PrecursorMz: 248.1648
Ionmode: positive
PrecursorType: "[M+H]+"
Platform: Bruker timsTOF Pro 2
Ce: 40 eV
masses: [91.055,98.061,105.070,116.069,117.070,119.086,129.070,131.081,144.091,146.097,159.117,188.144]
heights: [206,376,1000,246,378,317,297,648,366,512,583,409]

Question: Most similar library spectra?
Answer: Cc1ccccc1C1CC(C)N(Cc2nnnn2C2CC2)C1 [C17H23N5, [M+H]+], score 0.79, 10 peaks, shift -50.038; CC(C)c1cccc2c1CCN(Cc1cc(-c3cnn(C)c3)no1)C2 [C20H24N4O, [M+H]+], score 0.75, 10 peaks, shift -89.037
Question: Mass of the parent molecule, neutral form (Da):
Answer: 247.1572
Question: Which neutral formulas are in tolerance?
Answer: C15H21NO2 (+1.2 ppm), C8H21N7S (-1.6 ppm), C10H22ClN5 (+4.7 ppm); 5 CHNOPSFCl formulas within 10 ppm
Question: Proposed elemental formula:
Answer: C15H21NO2
Question: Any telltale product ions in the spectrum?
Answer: 91.055 = benzyl/tropylium
Question: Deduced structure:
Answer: N1(CCC(=O)O)CC(c2ccccc2C)CC1C
Question: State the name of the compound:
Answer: 3-[2-methyl-4-(2-methylphenyl)pyrrolidin-1-yl]propanoic acid
